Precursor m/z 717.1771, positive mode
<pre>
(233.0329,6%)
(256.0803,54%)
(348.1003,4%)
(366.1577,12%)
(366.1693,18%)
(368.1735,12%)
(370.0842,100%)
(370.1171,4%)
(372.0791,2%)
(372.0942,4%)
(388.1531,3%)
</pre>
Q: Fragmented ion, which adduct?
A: [2M+Na]+
Q: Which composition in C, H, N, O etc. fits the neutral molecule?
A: C16H17N3O4S
Q: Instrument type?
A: Bruker timsTOF Pro 2
Q: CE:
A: 60 eV
Q: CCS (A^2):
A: 249.1
